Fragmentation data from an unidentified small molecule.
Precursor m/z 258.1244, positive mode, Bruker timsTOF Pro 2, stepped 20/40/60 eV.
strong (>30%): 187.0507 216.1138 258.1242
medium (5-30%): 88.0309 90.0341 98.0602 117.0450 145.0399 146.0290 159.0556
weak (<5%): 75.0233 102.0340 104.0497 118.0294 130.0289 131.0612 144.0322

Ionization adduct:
[M+H]+
Composition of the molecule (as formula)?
C14H15N3O2
Proposed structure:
Cc1nc(-c2cccc(C(=O)N3CCCC3)c2)no1
